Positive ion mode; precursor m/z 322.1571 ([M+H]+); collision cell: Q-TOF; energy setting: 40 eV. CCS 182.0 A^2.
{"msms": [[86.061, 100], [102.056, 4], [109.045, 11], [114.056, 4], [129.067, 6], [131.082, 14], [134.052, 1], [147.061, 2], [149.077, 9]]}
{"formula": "C16H20FN3O3", "smiles": "C(N)(=O)C1CN(C(=O)NC2CC(c3cccc(F)c3)C2)CCO1"}
